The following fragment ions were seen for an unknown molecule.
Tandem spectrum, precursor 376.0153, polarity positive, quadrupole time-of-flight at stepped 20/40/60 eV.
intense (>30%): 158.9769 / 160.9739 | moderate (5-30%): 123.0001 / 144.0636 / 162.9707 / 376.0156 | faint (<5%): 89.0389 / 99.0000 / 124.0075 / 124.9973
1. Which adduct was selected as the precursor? [M+H]+
2. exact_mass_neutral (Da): 375.0074
3. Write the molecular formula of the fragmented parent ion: C13H15Cl2F3NO2S+
4. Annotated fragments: 144.0636 C4H9F3NO+, 123.0001 C7H4Cl+
5. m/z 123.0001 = C7H4Cl+
6. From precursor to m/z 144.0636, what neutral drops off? C9H6Cl2OS
7. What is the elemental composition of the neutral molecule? C13H14Cl2F3NO2S
8. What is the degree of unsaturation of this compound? 5
9. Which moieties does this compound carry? amide; alcohol; thioether; benzene ring; trifluoromethyl; aryl chloride
10. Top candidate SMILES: c1(CSCC(=O)NCCC(O)C(F)(F)F)ccc(Cl)cc1Cl
11. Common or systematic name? 2-{[(2,4-dichlorophenyl)methyl]sulfanyl}-N-(4,4,4-trifluoro-3-hydroxybutyl)acetamide
